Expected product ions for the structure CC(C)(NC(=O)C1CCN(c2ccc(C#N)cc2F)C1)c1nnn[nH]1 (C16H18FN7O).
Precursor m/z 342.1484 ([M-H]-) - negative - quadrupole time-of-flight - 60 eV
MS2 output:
81.0449 44 C4H5N2-
84.0446 21 C4H6NO-
109.0513 18 C4H5N4-
135.0368 100 C7H4FN2-
141.0466 16
142.0408 47
157.0284 23
158.0356 16
Ion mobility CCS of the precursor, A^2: 200.9
